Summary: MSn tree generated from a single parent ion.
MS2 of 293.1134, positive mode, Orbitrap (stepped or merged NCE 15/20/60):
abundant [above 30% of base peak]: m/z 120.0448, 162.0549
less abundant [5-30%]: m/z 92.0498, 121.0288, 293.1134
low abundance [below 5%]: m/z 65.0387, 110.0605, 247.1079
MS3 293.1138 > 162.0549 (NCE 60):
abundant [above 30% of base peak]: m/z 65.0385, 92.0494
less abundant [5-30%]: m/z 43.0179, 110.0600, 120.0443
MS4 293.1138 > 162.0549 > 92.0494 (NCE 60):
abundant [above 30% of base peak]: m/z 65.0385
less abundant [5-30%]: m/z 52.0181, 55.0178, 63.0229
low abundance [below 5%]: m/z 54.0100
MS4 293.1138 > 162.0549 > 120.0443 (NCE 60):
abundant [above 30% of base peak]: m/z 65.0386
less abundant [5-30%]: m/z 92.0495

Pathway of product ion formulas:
C14H17N2O5+ -(C5H9NO3)-> C9H8NO2+ -(C3H2O2)-> C6H6N+
C14H17N2O5+ -(C5H9NO3)-> C9H8NO2+ -(C2H2O)-> C7H6NO+
Adduct: [M+H]+
Formula: C14H16N2O5
Smiles: CC(=O)Nc1ccc(C(=O)N2CCOC(C(=O)O)C2)cc1
